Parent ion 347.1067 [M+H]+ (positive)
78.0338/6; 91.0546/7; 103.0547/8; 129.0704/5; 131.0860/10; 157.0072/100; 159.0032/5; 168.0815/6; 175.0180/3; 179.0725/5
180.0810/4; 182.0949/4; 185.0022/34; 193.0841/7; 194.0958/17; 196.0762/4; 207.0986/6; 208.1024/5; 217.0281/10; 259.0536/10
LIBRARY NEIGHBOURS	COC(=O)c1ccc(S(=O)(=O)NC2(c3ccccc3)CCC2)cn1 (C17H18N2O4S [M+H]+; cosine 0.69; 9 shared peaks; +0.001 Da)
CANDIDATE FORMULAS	C17H18N2O4S (+2.0 ppm), C19H20Cl2N2 (-2.7 ppm), C17H19ClN4S (-7.1 ppm), C10H19FN2O10 (-8.5 ppm); 94 CHNOPSFCl formulas within 10 ppm
FORMULA	C17H18N2O4S
RDBE	10
GROUPS	ester; methoxy; sulfonamide; benzene ring; pyridine
SMILES	COC(=O)c1ccc(S(=O)(=O)NCC2(c3ccccc3)CC2)cn1
INSTRUMENT	Bruker timsTOF Pro 2
COLLISION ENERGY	40 eV
CCS	173.2
